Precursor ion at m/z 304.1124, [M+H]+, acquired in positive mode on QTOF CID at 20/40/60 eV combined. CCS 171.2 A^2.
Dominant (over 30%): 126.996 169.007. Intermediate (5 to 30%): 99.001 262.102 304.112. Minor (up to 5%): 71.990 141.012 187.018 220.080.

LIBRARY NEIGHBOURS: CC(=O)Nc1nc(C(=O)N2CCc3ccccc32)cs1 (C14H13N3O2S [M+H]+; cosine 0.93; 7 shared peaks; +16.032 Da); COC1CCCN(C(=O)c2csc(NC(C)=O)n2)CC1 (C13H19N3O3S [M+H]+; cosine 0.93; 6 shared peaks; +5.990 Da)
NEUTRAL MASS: 303.1041
CANDIDATE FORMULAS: C15H17N3O2S (+3.2 ppm), C9H17ClF3N5O (-7.4 ppm), C11H21Cl2F2N3 (-9.7 ppm); 45 CHNOPSFCl formulas within 10 ppm
FORMULA: C15H17N3O2S
FRAGMENTS: 262.102 C13H16N3OS+; 169.007 C6H5N2O2S+; 126.996 C4H3N2OS+; 99.001 C3H3N2S+
SMILES: CC(=O)Nc1nc(C(=O)N(C)c2cc(C)cc(C)c2)cs1
